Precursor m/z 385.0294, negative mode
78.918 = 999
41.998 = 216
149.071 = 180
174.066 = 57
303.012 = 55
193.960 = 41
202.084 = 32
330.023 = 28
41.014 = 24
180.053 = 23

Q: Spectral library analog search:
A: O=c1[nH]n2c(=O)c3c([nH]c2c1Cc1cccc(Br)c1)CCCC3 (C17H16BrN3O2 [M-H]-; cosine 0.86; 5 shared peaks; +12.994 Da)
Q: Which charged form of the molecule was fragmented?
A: [M-H]-
Q: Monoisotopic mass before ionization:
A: 386.0378
Q: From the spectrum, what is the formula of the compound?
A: C17H15BrN4O2
Q: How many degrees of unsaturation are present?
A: 12
Q: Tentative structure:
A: O=C(Cn1c2c(c(=O)n3ncnc13)CCCC2)c1ccc(Br)cc1
Q: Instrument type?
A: Orbitrap ID-X
Q: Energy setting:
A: NCE 60%
